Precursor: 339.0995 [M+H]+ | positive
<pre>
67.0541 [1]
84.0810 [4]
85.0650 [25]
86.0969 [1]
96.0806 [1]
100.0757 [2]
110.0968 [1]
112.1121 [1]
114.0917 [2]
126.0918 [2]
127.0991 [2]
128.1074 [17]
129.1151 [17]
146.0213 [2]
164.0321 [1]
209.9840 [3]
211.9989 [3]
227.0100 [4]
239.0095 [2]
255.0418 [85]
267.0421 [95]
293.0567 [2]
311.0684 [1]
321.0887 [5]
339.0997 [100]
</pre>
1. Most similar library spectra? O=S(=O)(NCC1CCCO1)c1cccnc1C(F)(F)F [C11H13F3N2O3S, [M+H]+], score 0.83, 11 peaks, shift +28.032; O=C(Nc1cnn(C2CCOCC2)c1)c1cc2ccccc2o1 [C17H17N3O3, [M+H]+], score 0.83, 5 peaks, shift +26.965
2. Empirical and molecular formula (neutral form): C13H17F3N2O3S
3. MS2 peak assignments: 267.0421 C9H10F3N2O2S+; 255.0418 C8H10F3N2O2S+; 129.1151 C7H15NO+; 128.1074 C7H14NO+; 85.0650 C5H9O+
4. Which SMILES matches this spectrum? CCN(CC1CCCO1)S(=O)(=O)c1ccc(C(F)(F)F)nc1
5. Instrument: Bruker timsTOF Pro 2
6. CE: 20 eV
7. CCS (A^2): 168.5
